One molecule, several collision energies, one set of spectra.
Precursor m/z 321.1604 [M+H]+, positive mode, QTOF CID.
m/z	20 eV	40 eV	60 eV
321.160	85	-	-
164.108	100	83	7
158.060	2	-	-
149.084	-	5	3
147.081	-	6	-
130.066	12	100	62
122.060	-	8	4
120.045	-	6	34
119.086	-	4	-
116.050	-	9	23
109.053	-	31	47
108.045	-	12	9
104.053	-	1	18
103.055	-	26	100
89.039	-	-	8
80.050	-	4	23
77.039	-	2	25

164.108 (C10H14NO+) is most intense at low collision energy but is overtaken by 103.055 (C8H7+) at high collision energy.
Identify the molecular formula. C20H20N2O2. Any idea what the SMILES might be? CC1(C)CN(C(=O)CCc2ccc(C#N)cc2)c2ccccc2O1.
